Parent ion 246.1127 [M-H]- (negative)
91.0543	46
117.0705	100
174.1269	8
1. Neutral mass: 247.1208
2. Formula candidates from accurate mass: C12H19F2NS (-2.6 ppm), C7H14FN7O2 (+2.7 ppm), C14H17NO3 (-3.5 ppm); 11 CHNOPSFCl formulas within 10 ppm
3. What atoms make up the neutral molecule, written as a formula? C14H17NO3
4. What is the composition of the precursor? C14H16NO3-
5. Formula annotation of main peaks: 174.1269 C12H16N-; 117.0705 C9H9-; 91.0543 C7H7-
6. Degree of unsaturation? 7
7. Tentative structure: O=C(O)C(=O)N1CCC(Cc2ccccc2)CC1
8. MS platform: Bruker timsTOF Pro 2
9. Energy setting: 40 eV
10. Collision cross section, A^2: 252.5
